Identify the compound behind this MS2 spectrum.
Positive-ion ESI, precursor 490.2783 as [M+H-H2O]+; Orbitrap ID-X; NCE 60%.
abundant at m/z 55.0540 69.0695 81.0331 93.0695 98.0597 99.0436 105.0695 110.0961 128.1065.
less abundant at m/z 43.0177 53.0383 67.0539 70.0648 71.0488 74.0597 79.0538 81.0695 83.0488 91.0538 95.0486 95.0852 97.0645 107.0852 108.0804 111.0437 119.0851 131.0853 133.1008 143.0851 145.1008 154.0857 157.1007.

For [M+H-H2O]+ the neutral molecule weighs 490.2783 + 17.0033 = 507.2816.
73 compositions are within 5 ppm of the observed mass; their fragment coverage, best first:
C20H38FN7O7 -0.2 ppm, 100%
C23H37N7O6 +2.1 ppm, 100%
C27H41NO8 -3.2 ppm, 100%
No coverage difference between C27H41NO8 and C23H37N7O6 was observed; formula = C27H41NO8 (-3.2 ppm, RDBE 8).
MS2 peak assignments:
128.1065 C7H14NO+, loss of C20H26O6
110.0961 C7H12N+, loss of C20H28O7
105.0695 C8H9+, loss of C19H31NO7
99.0436 C5H7O2+, loss of C22H33NO5
98.0597 C5H8NO+, loss of C22H32O6
81.0331 C5H5O+, loss of C22H35NO6
55.0540 C4H7+, loss of C23H33NO7
Substructures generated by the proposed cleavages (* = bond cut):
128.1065 *NC1CC(C)C(*)OC1C
98.0597 *NC(=O)C=CC(*)C
81.0331 *C(=O)C=CC(*)C
State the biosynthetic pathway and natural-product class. Fatty acids; Fatty amides; N-acyl amines
Compound: CC(=O)OC(C)C=CC(=O)NC1CC(C)C(CC=C(C)C=CC2OC(C)(O)CC3(CO3)C2O)OC1C; Formula: C27H41NO8
